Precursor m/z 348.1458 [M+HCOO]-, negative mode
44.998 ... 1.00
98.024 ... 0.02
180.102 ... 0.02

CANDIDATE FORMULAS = C10H21N7O2S (-0.5 ppm), C12H24F3NO2S (-1.3 ppm), C17H21NO4 (+1.8 ppm), C12H22ClN5O2 (+4.6 ppm); 11 CHNOPSFCl formulas within 5 ppm
FORMULA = C17H21NO4
GROUPS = amide; alcohol; benzene ring
SMILES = C1CC=CCC1C(=O)NCC(C)(O)c1ccc2c(c1)OCO2
INSTRUMENT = Orbitrap ID-X
COLLISION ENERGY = NCE 60
